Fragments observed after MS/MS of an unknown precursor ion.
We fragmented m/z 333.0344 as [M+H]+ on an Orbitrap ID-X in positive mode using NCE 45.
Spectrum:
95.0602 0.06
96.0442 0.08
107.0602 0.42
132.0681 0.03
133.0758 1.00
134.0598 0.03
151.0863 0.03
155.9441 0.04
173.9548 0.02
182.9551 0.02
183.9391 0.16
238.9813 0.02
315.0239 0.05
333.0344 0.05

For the [M+H]+ case the neutral comes to 333.0344 - 1.0073 = 332.0271 Da.
Elemental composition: C14H13BrN4O, -0.5 ppm, RDBE 10.
Identify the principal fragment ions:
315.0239 C14H12BrN4+, loss of water (H2O)
183.9391 C6H3BrNO+, loss of C8H11N3
155.9441 C5H3BrN+, loss of C9H11N3O
133.0758 C8H9N2+, loss of C6H5BrN2O
107.0602 C6H7N2+, loss of C8H7BrN2O
95.0602 C5H7N2+, loss of C9H7BrN2O
Suggested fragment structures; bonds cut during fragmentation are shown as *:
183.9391 *C(=O)c1cncc(Br)c1
155.9441 *c1cncc(Br)c1
133.0758 *C1CN(c2ccccn2)C1
95.0602 *N(*)c1ccccn1
These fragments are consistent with 5-bromo-N-[1-(pyridin-2-yl)azetidin-3-yl]pyridine-3-carboxamide, C14H13BrN4O (C1C(NC(=O)c2cncc(Br)c2)CN1c1ccccn1).
